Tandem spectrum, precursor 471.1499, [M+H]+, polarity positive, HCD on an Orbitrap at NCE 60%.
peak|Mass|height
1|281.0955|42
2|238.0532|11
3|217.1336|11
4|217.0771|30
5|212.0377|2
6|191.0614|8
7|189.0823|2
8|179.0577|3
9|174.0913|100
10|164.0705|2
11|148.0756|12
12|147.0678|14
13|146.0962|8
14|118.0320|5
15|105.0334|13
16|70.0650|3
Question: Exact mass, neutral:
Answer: 470.1424
Question: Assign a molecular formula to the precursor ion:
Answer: C23H24FN4O4S+
Question: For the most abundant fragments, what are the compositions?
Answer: 281.0955 C13H17N2O3S+; 238.0532 C11H12NO3S+; 217.0771 C12H10FN2O+; 191.0614 C10H8FN2O+; 148.0756 C9H10NO+; 118.0320 C4H8NOS+; 105.0334 C7H5O+
Question: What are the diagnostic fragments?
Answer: 105.0334 = benzoyl; 70.0650 = pyrrolinium (proline/pyrrolidine immonium)
Question: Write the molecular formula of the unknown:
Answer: C23H23FN4O4S
Question: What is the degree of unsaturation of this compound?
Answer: 14
Question: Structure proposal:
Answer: O=C(NCCn1nc(-c2ccc(F)cc2)ccc1=O)c1ccc(S(=O)(=O)N2CCCC2)cc1
